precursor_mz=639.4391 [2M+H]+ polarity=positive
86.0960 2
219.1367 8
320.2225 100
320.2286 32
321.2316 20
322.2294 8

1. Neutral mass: 319.2147
2. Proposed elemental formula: C19H29NO3
3. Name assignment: N-{[4-(4-ethoxyphenyl)oxan-4-yl]methyl}-3-methylbutanamide
4. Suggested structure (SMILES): CCOc1ccc(C2(CNC(=O)CC(C)C)CCOCC2)cc1
5. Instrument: Bruker timsTOF Pro 2
6. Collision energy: 20 eV
7. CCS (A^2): 275.1
